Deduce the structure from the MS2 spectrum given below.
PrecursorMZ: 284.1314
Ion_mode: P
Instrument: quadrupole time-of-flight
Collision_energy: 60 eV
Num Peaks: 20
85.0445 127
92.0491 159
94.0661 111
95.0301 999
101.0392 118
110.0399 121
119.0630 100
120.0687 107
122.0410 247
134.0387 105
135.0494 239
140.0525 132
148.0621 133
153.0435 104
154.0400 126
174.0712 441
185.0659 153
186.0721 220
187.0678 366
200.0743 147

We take [M+H]+, so the intact neutral weighs 284.1314 - 1.0073 = 283.1241 Da.
Filtering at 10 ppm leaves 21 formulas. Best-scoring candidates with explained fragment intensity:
C12H15F2N5O -1.2 ppm, 89%
C15H14FN5 +2.8 ppm, 95%
C10H20F2N3O2P -7.1 ppm, 66%
C14H18FNO4 +7.5 ppm, 64%
C12H18FN5S -9.1 ppm, 77%
Assigned: C15H14FN5; ppm error +2.8; rings + double bonds 11.
Assign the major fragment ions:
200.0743 C12H9FN2+, loss of C3H6N3
187.0678 C11H8FN2+, loss of C4H7N3
186.0721 C12H9FN+, loss of C3H6N4
95.0301 C6H4F+, loss of C9H11N5
92.0491 C6H6N+, loss of C9H9FN4
Observed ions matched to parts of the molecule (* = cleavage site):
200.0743 *c1nn(-c2ccc(F)cc2)c2c1CCC2
95.0301 *c1ccc(F)cc1
Hence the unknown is Fc1ccc(-n2nc(Cn3ccnn3)c3c2CCC3)cc1, corresponding to C15H14FN5.
